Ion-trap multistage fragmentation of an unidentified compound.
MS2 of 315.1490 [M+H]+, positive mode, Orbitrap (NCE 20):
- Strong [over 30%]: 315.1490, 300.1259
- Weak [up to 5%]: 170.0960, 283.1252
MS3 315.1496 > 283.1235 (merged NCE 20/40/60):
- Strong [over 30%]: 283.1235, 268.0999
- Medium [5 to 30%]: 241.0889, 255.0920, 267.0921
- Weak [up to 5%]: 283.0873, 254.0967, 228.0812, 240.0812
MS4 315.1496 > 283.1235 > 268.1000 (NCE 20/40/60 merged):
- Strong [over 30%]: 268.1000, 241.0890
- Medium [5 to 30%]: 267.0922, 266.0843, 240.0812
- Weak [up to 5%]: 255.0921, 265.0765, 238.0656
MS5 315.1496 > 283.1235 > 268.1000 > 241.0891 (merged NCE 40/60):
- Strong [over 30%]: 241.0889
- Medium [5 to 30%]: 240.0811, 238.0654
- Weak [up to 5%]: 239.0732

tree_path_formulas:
C21H19N2O+ -(CH4O)-> C20H15N2+ -(CH3)-> C19H12N2+ -(CHN)-> C18H11N+
formula: C21H18N2O
name: MAZ51
smiles: c1ccc2c(C=C3C(=O)Nc4ccccc43)ccc(N(C)C)c2c1
